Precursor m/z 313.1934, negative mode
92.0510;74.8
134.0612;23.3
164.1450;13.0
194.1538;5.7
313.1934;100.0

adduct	[M-H]-
formula	C19H26N2O2
smiles	CC(CC(=O)Nc1ccccc1)NC1C2CCOC2C12CCC2
instrument	Bruker timsTOF Pro 2
collision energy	stepped 20/40/60 eV
ccs	178.6
